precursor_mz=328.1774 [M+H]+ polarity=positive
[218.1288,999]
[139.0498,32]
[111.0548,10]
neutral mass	327.1695
formula	C17H21N5O2
fragments	218.1288 C12H16N3O+
groups	amide; piperidine
smiles	Cc1cnc(C(=O)N2CCC(COc3ccc(C)nn3)CC2)cn1
instrument	Orbitrap ID-X
collision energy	NCE 20%
